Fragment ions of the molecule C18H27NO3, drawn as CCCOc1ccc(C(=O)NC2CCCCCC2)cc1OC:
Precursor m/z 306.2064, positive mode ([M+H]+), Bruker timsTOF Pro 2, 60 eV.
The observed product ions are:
tall (>30%):
93.0340 [C6H5O+],110.0369
medium (5-30%):
65.0390 [C5H5+],77.0387 [C6H5+],108.0211,123.0445 [C7H7O2+],125.0608 [C7H9O2+],135.0320 [C7H5NO2+],151.0397 [C8H7O3+]
short (<5%):
79.0550 [C6H7+],107.0497 [C7H7O+]
CCS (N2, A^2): 184.3
